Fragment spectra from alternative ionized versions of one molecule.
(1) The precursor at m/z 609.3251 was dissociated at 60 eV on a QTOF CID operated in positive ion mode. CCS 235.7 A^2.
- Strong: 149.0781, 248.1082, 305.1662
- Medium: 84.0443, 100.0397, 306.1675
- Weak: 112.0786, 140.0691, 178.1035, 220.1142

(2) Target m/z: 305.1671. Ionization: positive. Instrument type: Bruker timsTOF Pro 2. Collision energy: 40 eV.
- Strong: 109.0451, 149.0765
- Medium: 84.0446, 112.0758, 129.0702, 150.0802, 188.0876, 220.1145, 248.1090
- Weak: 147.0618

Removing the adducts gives 304.1589 from 609.3251 as [2M+H]+, 304.1598 from 305.1671 as [M+H]+.
Q: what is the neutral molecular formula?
C17H21FN2O2
Which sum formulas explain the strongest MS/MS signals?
from the [2M+H]+ precursor, 305.1662 C17H22FN2O2+; 248.1082 C14H15FNO2+; 140.0691 C7H10NO2+; 100.0397 C4H6NO2+; 84.0443 C4H6NO+
Best-matching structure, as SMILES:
CCN1CC(C(=O)N2CCCC2c2cccc(F)c2)CC1=O
